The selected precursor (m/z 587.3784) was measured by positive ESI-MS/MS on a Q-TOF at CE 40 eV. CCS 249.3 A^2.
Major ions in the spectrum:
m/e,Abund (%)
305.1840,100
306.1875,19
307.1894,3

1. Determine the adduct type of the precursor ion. [2M+Na]+
2. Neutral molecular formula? C15H26N2O3
3. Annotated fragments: 305.1840 C15H26N2NaO3+
